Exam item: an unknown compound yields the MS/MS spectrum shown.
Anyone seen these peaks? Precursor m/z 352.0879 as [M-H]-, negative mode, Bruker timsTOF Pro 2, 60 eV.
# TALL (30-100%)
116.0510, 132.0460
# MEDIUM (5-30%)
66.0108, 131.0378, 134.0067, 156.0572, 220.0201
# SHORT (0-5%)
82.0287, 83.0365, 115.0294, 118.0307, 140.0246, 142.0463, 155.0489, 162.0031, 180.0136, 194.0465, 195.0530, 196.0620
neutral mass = 353.0946
precursor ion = C17H14N5O2S-
fragments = 220.0201 C9H6N3O2S-; 162.0031 C8H4NOS-; 156.0572 C9H6N3-; 134.0067 C7H4NS-; 116.0510 C8H6N-; 83.0365 C2H3N4-; 66.0108 C2N3-
formula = C17H15N5O2S
rdbe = 13
groups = nitrile, sulfonamide, benzene ring
smiles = Cc1cc(C#N)ccc1S(=O)(=O)Nc1nncn1Cc1ccccc1
